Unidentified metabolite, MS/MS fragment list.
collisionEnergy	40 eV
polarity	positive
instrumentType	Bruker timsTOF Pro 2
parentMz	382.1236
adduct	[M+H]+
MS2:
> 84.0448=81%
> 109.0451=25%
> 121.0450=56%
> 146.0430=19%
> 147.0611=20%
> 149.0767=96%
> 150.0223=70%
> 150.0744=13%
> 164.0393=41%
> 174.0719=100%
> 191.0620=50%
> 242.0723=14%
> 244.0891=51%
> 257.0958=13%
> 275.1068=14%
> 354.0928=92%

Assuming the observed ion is [M+H]+, M is 382.1236 - 1.0073 = 381.1163 Da.
126 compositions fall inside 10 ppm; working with C17H20FN3O4S (+1.2 ppm; RDBE 9).
Annotated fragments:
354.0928 C15H17FN3O4S+, loss of ethylene (C2H4)
244.0891 C13H11FN3O+, loss of C4H10O3S
191.0620 C10H8FN2O+, loss of C7H13NO3S
164.0393 C5H10NO3S+, loss of C12H11FN2O
150.0223 C4H8NO3S+, loss of C13H13FN2O
149.0767 C10H10F+, loss of C7H11N3O4S
121.0450 C8H6F+, loss of C9H15N3O4S
109.0451 C7H6F+, loss of C10H15N3O4S; fluorobenzyl
84.0448 C4H6NO+, loss of C13H15FN2O3S
It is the C17H20FN3O4S compound drawn as CS(=O)(=O)N1CCOC(c2nnc(C3(c4ccc(F)cc4)CCC3)o2)C1.
